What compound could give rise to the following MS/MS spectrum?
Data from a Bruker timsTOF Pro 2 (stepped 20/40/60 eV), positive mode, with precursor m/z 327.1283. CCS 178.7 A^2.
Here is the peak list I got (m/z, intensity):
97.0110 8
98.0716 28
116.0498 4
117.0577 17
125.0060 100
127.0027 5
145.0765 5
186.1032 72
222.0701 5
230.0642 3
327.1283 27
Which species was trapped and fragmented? [M+H]+. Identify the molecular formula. C17H18N4OS. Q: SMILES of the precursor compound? c1(C(NC(=O)c2sccc2C)c2nnc(C)n2C)ccccc1.
